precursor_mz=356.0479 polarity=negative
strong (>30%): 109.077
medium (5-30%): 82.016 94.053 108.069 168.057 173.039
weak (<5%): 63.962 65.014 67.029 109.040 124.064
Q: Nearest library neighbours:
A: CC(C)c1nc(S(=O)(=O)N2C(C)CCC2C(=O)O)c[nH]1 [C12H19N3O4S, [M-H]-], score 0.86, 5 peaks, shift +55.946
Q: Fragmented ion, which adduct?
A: [M-H]-
Q: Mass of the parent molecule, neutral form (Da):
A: 357.0550
Q: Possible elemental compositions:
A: C14H16ClN3O4S (+0.5 ppm), C13H14ClFN5O2P (-1.7 ppm), C12H12FN5O5S (+2.4 ppm); 131 CHNOPSFCl formulas within 10 ppm
Q: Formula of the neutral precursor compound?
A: C14H16ClN3O4S
Q: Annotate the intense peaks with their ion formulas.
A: 173.039 C6H9N2O2S-, 109.077 C6H9N2-, 108.069 C6H8N2-
Q: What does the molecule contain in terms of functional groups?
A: carboxylic acid; aniline nitrogen; sulfonamide; benzene ring; imidazole; aryl chloride
Q: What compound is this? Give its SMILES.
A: Cc1ccc(Cl)c(C(=O)O)c1NS(=O)(=O)c1cn(C(C)C)cn1
Q: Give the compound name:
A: 6-chloro-3-methyl-2-[1-(propan-2-yl)-1H-imidazole-4-sulfonamido]benzoic acid
Q: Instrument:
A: Bruker timsTOF Pro 2
Q: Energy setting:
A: 60 eV
Q: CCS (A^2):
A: 172.3
